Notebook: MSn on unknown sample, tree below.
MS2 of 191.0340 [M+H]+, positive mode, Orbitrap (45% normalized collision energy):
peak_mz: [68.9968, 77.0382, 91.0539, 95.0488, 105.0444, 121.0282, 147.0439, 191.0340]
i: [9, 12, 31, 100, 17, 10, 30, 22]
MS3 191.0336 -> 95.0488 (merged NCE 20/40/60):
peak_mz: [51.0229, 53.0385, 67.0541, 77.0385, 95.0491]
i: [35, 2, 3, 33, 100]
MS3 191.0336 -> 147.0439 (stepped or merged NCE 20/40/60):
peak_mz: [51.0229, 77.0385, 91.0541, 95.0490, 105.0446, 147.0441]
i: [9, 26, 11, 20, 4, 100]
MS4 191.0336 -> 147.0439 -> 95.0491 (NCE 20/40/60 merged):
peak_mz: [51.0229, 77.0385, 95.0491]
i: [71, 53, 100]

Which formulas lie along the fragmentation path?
C10H7O4+ -(CO2)-> C9H7O2+ -(C3O)-> C6H7O+
- Suggest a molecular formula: C10H6O4
- What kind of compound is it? Organoheterocyclic compounds > Benzopyrans > 1-benzopyrans
- Putative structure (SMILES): O=C(O)c1cc(=O)c2ccccc2o1
- What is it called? chromocarb
